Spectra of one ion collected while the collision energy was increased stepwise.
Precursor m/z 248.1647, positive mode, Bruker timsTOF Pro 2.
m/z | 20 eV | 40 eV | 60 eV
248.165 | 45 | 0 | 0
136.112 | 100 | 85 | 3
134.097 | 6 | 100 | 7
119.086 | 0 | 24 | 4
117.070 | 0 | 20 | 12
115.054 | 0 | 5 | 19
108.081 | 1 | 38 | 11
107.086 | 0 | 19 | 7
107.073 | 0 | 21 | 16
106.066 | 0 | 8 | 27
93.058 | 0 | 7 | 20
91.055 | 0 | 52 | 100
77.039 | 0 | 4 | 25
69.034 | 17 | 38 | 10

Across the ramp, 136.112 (C9H14N+) is the base peak at the low end and 91.055 (C7H7+) at the high end.
1. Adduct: [M+H]+
2. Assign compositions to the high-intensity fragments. 136.112 C9H14N+; 134.097 C9H12N+; 119.086 C9H11+; 117.070 C9H9+; 115.054 C9H7+; 108.081 C7H10N+; 107.086 C8H11+; 107.073 C7H9N+
3. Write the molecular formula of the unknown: C15H21NO2
4. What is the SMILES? CCc1cc(NC(=O)CC2CCOC2)ccc1C
5. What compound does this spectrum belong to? N-(3-ethyl-4-methylphenyl)-2-[(3R)-oxolan-3-yl]acetamide
